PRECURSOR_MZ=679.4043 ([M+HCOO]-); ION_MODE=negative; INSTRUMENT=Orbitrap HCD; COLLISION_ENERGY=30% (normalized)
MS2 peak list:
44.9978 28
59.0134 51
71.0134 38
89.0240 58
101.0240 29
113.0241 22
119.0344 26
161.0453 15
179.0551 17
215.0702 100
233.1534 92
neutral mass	634.4081
formula	C36H58O9
fragments	233.1534 C15H21O2-, 119.0344 C4H7O4-, 113.0241 C5H5O3-, 101.0240 C4H5O3-, 89.0240 C3H5O3-, 71.0134 C3H3O2-, 59.0134 C2H3O2-, 44.9978 CHO2-
diagnostic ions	113.0241 = hexuronic-acid or hexose ring fragment; 59.0134 = acetate or sugar cross-ring ion
np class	Terpenoids / Triterpenoids
smiles	CC(CC=CC(C)(C)O)C1CCC2(C)C3C(OC4OC(CO)C(O)C(O)C4O)C=C4C(CCC(O)C4(C)C)C3(C=O)CCC12C
name	Momordicoside L
